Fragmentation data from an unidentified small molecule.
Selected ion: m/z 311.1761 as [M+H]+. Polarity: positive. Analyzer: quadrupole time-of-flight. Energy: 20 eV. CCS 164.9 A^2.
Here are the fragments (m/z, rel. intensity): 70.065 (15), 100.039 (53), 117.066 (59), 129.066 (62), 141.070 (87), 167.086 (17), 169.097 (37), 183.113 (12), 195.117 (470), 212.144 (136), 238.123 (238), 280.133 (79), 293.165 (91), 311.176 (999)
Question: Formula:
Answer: C19H22N2O2
Question: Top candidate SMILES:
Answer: CNC(=O)CC(=O)N1CCCC1Cc1ccc2ccccc2c1
